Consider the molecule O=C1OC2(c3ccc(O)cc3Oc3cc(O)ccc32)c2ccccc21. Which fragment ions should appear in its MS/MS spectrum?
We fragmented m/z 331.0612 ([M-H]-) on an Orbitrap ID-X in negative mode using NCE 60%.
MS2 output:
41.0028:164[C2HO-] 215.0854:47 217.0647:65 230.0724:44 241.0649:38[C18H9O-] 243.0803:102[C18H11O-] 245.0599:22 246.0676:36 257.0598:27[C18H9O2-] 258.0674:48[C18H10O2-] 259.0750:33[C18H11O2-] 285.0546:999[C19H9O3-] 286.0624:100[C19H10O3-] 287.0702:78[C19H11O3-]
